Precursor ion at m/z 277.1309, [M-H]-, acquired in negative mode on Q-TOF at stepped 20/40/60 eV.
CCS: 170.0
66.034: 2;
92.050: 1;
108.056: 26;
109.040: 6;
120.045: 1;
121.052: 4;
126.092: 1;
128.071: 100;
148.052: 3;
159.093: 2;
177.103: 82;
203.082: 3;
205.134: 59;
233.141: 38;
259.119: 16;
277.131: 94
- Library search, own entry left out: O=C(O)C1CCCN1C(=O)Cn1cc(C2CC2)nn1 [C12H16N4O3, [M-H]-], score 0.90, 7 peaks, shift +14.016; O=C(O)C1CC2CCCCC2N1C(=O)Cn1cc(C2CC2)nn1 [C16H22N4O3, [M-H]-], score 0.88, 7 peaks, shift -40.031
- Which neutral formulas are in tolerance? C13H18N4O3 (+1.0 ppm), C12H23ClN2O3 (-5.6 ppm), C12H22O7 (+5.8 ppm), C11H15FN8 (-7.9 ppm); 13 CHNOPSFCl formulas within 10 ppm
- Which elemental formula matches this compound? C13H18N4O3
- Which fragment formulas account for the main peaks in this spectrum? 259.119 C13H15N4O2-, 233.141 C12H17N4O-, 128.071 C6H10NO2-, 121.052 C5H5N4-, 108.056 C5H6N3-
- What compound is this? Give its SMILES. O=C(O)C1CCCCN1C(=O)Cn1cc(C2CC2)nn1
